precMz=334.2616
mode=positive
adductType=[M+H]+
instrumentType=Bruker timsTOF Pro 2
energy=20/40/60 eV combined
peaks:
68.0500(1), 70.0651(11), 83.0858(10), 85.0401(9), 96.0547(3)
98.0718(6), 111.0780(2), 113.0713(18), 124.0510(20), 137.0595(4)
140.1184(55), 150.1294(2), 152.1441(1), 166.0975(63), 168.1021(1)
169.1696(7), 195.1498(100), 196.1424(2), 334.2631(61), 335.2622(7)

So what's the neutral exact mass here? 333.2529. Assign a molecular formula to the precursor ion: C18H32N5O+. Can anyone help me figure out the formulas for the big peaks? 195.1498 C11H19N2O+, 166.0975 C8H12N3O+, 140.1184 C7H14N3+, 124.0510 C5H6N3O+, 113.0713 C5H9N2O+, 85.0401 C3H5N2O+, 83.0858 C6H11+, 70.0651 C4H8N+. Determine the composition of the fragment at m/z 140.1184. C7H14N3+. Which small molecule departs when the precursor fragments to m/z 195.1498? C7H13N3. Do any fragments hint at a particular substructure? 70.0651 = pyrrolinium (proline/pyrrolidine immonium). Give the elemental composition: C18H31N5O. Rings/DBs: 6. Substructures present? tertiary amine; urea; pyrrolidine; pyrazole. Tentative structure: C(C)Cc1cc(NC(=O)NC2CCN(CC3CCCC3)C2)n(C)n1.
